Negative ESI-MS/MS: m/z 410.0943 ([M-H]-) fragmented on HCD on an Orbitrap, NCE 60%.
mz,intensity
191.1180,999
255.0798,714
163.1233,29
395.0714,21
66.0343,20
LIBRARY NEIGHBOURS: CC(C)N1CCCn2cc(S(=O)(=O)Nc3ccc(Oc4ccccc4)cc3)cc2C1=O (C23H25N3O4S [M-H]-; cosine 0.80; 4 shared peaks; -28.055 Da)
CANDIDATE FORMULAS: C18H22ClN3O4S (-0.9 ppm), C15H16F2N7O3P (-1.1 ppm), C22H14ClN7 (+4.0 ppm), C12H27Cl2N3O6S (+4.4 ppm); 103 CHNOPSFCl formulas within 5 ppm
FORMULA: C18H22ClN3O4S
GROUPS: lactam; methoxy; aniline nitrogen; sulfonamide; benzene ring; aryl chloride
SMILES: COc1ccc(NS(=O)(=O)c2cc3n(c2)CCCN(C(C)C)C3=O)cc1Cl
NAME: N-(3-CHLORO-4-METHOXYPHENYL)-1-OXO-2-(PROPAN-2-YL)-1H,2H,3H,4H,5H-PYRROLO[1,2-A][1,4]DIAZEPINE-8-SULFONAMIDE
